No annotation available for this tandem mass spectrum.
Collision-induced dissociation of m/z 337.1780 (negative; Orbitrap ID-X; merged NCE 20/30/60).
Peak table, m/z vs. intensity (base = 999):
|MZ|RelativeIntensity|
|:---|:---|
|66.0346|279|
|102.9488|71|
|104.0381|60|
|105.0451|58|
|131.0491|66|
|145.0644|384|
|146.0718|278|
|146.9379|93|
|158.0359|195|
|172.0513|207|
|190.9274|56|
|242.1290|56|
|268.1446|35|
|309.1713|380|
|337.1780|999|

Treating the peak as [M-H]- leaves a neutral of 337.1780 + 1.0073 = 338.1853 Da.
Formula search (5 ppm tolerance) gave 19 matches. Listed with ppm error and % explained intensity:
C18H22N6O -0.7 ppm, 90%
C10H24ClFN10 -1.5 ppm, 72%
C13H22F4N6 +3.2 ppm, 59%
C15H23FN6O2 -4.1 ppm, 90%
Tie-break: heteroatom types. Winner C18H22N6O (-0.7 ppm, RDBE 11); runner-up C15H23FN6O2 needs more element kinds.
Here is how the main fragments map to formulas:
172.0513 C9H6N3O-, loss of C9H15N3
146.0718 C8H8N3-, loss of C10H13N3O
145.0644 C8H7N3-, loss of C10H14N3O
104.0381 C6H4N2-, loss of C12H17N4O
66.0346 C4H4N-, loss of C14H17N5O
Fragment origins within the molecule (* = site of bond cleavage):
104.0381 *c1cc(C#N)ccn1
Result: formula C18H22N6O, SMILES C1CC(COc2cc(C#N)ccn2)CN(Cc2nnc3n2CCC3)C1
